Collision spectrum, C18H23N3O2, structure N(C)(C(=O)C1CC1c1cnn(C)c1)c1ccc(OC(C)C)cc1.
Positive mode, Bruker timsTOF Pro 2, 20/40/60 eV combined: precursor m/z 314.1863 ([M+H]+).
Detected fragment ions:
80.050 | 0.14 = C5H6N+; 94.065 | 0.20 = C6H8N+; 109.052 | 0.09; 121.076 | 0.45 = C7H9N2+; 122.061 | 0.37 = C7H8NO+; 124.076 | 0.11 = C7H10NO+; 133.062 | 0.15; 146.060 | 0.12 = C9H8NO+; 147.068 | 0.15 = C9H9NO+; 149.072 | 0.48 = C8H9N2O+; 162.092 | 0.19 = C10H12NO+; 190.087 | 0.19 = C11H12NO2+; 272.140 | 1.00 = C15H18N3O2+; 314.187 | 0.83 = C18H24N3O2+
